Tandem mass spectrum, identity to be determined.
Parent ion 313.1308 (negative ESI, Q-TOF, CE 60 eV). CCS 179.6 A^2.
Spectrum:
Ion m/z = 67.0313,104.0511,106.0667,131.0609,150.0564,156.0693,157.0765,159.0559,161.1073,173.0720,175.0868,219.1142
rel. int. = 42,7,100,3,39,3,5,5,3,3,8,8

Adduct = [M-H]-
Neutral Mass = 314.1379
Precursor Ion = C16H17N4O3-
Fragments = 219.1142 C12H15N2O2-; 175.0868 C10H11N2O-; 106.0667 C7H8N-; 104.0511 C7H6N-; 67.0313 C3H3N2-
Formula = C16H18N4O3
Rdbe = 10
Groups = amide; benzene ring; morpholine; imidazole
Smiles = c1c(NC(=O)c2cnc[nH]2)ccc(C)c1C(=O)N1CCOCC1
